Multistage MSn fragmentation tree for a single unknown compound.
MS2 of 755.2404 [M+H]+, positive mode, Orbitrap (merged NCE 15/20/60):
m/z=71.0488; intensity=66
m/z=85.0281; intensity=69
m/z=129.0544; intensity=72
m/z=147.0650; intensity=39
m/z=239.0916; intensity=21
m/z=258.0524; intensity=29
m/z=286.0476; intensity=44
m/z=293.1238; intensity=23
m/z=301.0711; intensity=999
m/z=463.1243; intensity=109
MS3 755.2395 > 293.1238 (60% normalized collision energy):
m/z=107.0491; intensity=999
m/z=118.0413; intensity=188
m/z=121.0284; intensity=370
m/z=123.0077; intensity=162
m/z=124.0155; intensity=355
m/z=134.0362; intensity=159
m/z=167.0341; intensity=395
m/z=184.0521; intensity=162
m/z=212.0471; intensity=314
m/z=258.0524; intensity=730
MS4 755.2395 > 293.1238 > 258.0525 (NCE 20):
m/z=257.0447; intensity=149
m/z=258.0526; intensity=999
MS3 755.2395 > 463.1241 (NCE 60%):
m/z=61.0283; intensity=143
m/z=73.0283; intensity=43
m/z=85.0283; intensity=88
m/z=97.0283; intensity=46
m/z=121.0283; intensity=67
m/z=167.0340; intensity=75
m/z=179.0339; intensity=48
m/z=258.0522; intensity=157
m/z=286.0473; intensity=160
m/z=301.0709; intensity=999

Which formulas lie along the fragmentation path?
C34H43O19+ -(C22H22O11)-> C12H21O8+
C34H43O19+ -(C12H20O8)-> C22H23O11+
Elemental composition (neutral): C34H42O19. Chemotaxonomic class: Flavonoid glycosides. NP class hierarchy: Shikimates and Phenylpropanoids; Flavonoids; Flavonols. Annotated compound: Oxytroflavoside G. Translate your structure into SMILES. C1(COC2OC(C)C(O)C(O)C2O)OC(Oc2c(-c3ccc(O)cc3)oc3cc(OC)cc(O)c3c2=O)C(OC2OC(C)C(O)C(O)C2O)C(O)C1O.
